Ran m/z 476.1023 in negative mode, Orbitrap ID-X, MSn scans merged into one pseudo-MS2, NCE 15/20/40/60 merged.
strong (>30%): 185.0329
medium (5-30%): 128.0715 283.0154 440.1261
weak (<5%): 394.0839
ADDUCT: [M+Cl]-
NEUTRAL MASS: 441.1334
FORMULA: C20H22F3N3O3S
GROUPS: ester; amide; aniline nitrogen; benzene ring; piperidine; thiazole; trifluoromethyl
SMILES: CCOC(=O)C1CCN(C(=O)Cc2csc(Nc3cccc(C(F)(F)F)c3)n2)CC1
